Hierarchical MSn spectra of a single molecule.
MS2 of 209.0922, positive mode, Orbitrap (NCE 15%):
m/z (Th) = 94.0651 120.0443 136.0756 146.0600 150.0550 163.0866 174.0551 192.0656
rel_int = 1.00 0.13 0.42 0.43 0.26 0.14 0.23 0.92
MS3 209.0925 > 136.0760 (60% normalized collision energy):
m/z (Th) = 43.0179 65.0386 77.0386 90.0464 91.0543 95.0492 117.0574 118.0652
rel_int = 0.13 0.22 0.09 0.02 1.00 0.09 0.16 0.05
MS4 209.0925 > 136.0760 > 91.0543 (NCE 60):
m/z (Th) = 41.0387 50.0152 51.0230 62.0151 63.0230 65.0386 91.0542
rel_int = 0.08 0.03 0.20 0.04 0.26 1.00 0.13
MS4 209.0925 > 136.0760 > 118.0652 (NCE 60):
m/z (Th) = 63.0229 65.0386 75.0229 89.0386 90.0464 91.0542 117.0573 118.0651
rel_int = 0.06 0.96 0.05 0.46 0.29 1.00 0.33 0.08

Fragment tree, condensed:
C10H13N2O3+ -(C2H3NO2)-> C8H10NO+ -(CH3NO)-> C7H7+
C10H13N2O3+ -(C2H3NO2)-> C8H10NO+ -(H2O)-> C8H8N+
{"adduct": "[M+H]+", "formula": "C10H12N2O3", "smiles": "Nc1ccccc1C(=O)CC(N)C(=O)O"}
